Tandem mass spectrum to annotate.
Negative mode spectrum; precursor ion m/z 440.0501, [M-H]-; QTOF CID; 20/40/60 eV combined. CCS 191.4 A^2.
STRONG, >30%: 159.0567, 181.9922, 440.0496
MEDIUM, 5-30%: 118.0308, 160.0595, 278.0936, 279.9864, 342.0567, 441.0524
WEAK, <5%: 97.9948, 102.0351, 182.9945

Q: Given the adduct [M-H]-, what is the neutral mass? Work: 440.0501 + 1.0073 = 441.0574 Da.
316 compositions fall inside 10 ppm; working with C19H15N5O4S2 (+1.9 ppm; RDBE 15).
So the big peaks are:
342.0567 C16H12N3O4S-, loss of C3H2N2S
279.9864 C10H6N3O3S2-, loss of C9H8N2O
278.0936 C16H12N3O2-, loss of C3H2N2O2S2
181.9922 C7H4NO3S-, loss of C12H10N4OS
159.0567 C9H7N2O-, loss of C10H7N3O3S2
118.0308 C7H4NO-, loss of C12H10N4O3S2
97.9948 C3H2N2S-, loss of C16H12N3O4S
Bond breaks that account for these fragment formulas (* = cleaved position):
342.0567 *S(=O)(=O)c1ccc(NC(=O)Cc2n[nH]c(=O)c3ccccc23)cc1
279.9864 *C(=O)Nc1ccc(S(=O)(=O)Nc2nccs2)cc1
278.0936 *c1ccc(NC(=O)Cc2n[nH]c(=O)c3ccccc23)cc1
181.9922 *C(=O)Nc1ccc(S(*)(=O)=O)cc1
Record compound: 2-(4-oxo-3,4-dihydrophthalazin-1-yl)-N-{4-[(1,3-thiazol-2-yl)sulfamoyl]phenyl}acetamide [C19H15N5O4S2] O=C(Cc1n[nH]c(=O)c2ccccc12)Nc1ccc(S(=O)(=O)Nc2nccs2)cc1
